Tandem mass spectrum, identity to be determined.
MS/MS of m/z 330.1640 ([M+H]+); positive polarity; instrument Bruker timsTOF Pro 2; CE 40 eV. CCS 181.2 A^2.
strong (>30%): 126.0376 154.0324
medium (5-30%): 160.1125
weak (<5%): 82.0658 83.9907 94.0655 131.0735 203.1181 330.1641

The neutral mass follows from [M+H]+ as 330.1640 - 1.0073 = 329.1567 Da.
39 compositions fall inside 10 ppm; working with C18H23N3OS (+1.6 ppm; RDBE 9).
Given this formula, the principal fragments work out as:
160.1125 C11H14N+, loss of C7H10N2OS
154.0324 C7H8NOS+, loss of C11H16N2
126.0376 C6H8NS+, loss of C12H16N2O
Which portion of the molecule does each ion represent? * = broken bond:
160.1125 *CCC(CC*)Cc1ccccn1
154.0324 *C(=O)c1cnc(CCC)s1
126.0376 *c1cnc(CCC)s1
The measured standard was 2-{[1-(2-propyl-1,3-thiazole-5-carbonyl)piperidin-4-yl]methyl}pyridine (C18H23N3OS), SMILES CCCc1ncc(C(=O)N2CCC(Cc3ccccn3)CC2)s1.
